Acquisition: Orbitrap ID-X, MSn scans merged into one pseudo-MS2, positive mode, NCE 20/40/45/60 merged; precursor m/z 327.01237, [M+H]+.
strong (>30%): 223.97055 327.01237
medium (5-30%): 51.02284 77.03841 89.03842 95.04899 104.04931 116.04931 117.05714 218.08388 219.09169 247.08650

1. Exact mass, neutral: 326.0055
2. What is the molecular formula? C16H11BrN2O
3. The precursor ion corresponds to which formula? C16H12BrN2O+
4. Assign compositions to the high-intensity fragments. 247.08650 C16H11N2O+, 219.09169 C15H11N2+, 218.08388 C15H10N2+, 77.03841 C6H5+
5. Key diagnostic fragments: 77.03841 = phenyl
6. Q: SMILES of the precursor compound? O=c1c(Br)cc(-c2ccccn2)cn1-c1ccccc1
